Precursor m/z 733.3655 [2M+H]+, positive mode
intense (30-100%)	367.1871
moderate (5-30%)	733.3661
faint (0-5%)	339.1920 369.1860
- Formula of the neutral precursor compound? C16H28F2N2O3S
- Instrument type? Bruker timsTOF Pro 2
- Which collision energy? 20 eV
- Collision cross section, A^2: 265.8
